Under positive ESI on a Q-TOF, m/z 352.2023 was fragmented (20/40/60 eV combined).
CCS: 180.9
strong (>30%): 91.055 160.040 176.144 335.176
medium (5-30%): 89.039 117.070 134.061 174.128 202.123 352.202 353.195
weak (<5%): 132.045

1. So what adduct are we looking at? [M+H]+
2. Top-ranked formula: C21H25N3O2
3. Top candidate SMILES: NC(=O)c1cccc(CNC(=O)N2CCCC(Cc3ccccc3)C2)c1
